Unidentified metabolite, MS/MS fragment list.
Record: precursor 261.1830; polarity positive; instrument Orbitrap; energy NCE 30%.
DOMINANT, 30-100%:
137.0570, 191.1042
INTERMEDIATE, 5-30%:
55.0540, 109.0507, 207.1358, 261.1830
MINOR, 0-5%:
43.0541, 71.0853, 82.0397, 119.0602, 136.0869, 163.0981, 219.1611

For [M+H]+ the neutral molecule weighs 261.1830 - 1.0073 = 260.1757.
4 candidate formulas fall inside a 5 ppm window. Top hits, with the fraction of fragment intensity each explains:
C10H21FN6O -1.4 ppm, 8%
C15H23F3 +2.1 ppm, 88%
C13H20N6 +3.0 ppm, 100%
Assigned: C13H20N6; ppm error +3.0; rings + double bonds 7.
What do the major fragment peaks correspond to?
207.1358 C9H15N6+, loss of C4H6
191.1042 C8H11N6+, loss of C5H10
137.0570 C4H5N6+, loss of C9H16
55.0540 C4H7+, loss of C9H14N6
Interpreted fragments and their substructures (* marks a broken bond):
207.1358 *n1nnc2c(NC(CC)CC)ncnc21
191.1042 *Nc1ncnc2c1nnn2CC1CC1
137.0570 *Nc1ncnc2c1nnn2*
55.0540 *CC1CC1
Identified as CCC(CC)Nc1ncnc2c1nnn2CC1CC1 (molecular formula C13H20N6).
